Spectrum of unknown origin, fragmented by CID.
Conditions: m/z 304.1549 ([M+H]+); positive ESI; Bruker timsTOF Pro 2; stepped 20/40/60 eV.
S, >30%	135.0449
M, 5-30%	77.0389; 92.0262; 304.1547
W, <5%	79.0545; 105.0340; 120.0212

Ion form [M+H]+; neutral M computed as 304.1549 - 1.0073 = 303.1476.
Of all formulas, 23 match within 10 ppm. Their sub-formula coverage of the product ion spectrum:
C10H21N7O2S -0.4 ppm, 100%
C17H21NO4 +1.9 ppm, 100%
C11H22N5O3P +5.3 ppm, 100%
C10H18FN7O3 +7.0 ppm, 100%
C15H20F3NO2 +9.9 ppm, 100%
Candidate C17H21NO4 preferred (+1.9 ppm, RDBE 8); candidates such as C10H21N7O2S achieve the same coverage only with more heteroatom kinds.
Fragment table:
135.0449 C8H7O2+, loss of C9H15NO2; methylenedioxybenzyl or methoxybenzoyl
92.0262 C6H4O+, loss of C11H18NO3
77.0389 C6H5+, loss of C11H17NO4; phenyl
Taken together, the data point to O=C(c1ccccc1OC)N1CCC(C(=O)O)C2CCCC21 (C17H21NO4).
